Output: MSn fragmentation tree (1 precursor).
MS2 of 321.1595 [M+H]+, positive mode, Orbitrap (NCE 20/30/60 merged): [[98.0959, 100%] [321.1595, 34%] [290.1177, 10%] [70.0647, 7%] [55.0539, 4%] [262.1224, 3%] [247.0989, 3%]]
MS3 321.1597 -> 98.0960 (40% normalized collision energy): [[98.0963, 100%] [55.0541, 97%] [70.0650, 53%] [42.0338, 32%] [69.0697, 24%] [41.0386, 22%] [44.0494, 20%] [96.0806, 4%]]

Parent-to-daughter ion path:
C20H21N2O2+ -(C14H9NO2)-> C6H12N+
1. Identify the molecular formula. C20H20N2O2
2. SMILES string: c1(NC(=O)CN2CCCCC2)cccc2c1C(=O)c1ccccc1-2
